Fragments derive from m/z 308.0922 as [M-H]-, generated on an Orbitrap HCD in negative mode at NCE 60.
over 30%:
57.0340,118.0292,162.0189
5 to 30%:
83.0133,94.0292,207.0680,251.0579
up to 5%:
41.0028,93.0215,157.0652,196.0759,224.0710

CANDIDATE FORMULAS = C12H16N5O3P (+1.3 ppm), C18H15NO4 (-2.0 ppm), C8H16ClF4N5O (+4.9 ppm); 24 CHNOPSFCl formulas within 5 ppm
FORMULA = C18H15NO4
FRAGMENTS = 251.0579 C15H9NO3-, 224.0710 C14H10NO2-, 162.0189 C8H4NO3-, 118.0292 C7H4NO-, 57.0340 C3H5O-, 41.0028 C2HO-
SMILES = CC(=O)CC(c1ccccc1)c1c(O)c2ncccc2oc1=O
